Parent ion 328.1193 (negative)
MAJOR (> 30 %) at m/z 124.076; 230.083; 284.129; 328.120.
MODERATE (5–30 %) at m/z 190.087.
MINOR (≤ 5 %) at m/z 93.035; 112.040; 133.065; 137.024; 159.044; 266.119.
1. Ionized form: [M-H]-
2. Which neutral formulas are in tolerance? C18H19NO5 (+0.8 ppm), C11H19N7O3S (-1.3 ppm), C11H16FN7O4 (+5.5 ppm); 49 CHNOPSFCl formulas within 10 ppm
3. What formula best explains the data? C18H19NO5
4. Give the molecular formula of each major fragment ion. 284.129 C17H18NO3-; 190.087 C11H12NO2-; 137.024 C7H5O3-; 124.076 C7H10NO-
5. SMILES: Cc1oc(CN(C)C(=O)Cc2ccc3c(c2)CCO3)cc1C(=O)O
6. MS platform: Bruker timsTOF Pro 2
7. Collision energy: 20 eV
8. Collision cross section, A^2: 176.4
